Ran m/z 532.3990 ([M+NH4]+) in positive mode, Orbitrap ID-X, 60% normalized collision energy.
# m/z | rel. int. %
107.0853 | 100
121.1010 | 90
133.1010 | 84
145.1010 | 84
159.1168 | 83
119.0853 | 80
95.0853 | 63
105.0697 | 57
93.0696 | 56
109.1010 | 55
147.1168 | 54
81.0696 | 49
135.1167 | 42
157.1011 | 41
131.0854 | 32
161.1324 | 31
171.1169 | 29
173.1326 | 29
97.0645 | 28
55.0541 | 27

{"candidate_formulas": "C25H53ClF2N4S (+0.8 ppm), C20H51ClN10OS (-0.9 ppm), C32H50O5 (-1.3 ppm); 39 CHNOPSFCl formulas within 5 ppm", "formula": "C32H50O5", "precursor_ion": "C32H54NO5+", "class": "Triterpenoids", "groups": "ester, ketone, alcohol, epoxide, steroid-type tetracycle", "smiles": "CC(CC(OC(C)=O)C1OC1(C)C)C1=C2CC(O)C3C4(C)CCC(=O)C(C)(C)C4CCC3(C)C2(C)CC1", "name": "Alisol B 23-acetate", "main_genus": "Alisma"}
